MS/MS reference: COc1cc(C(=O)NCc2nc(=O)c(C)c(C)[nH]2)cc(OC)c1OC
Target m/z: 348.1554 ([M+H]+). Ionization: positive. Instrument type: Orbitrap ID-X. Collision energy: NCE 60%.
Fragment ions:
  195.0650 = 1.00
  185.0806 = 0.06
  167.0702 = 0.23
  152.0465 = 0.49
  139.0751 = 0.33
  137.0230 = 0.05
  124.0516 = 0.22
  122.0360 = 0.12
  109.0646 = 0.14
  96.0568 = 0.09
  95.0489 = 0.07
  81.0696 = 0.08
  81.0333 = 0.13
  79.0540 = 0.19
  77.0384 = 0.05
  53.0385 = 0.04
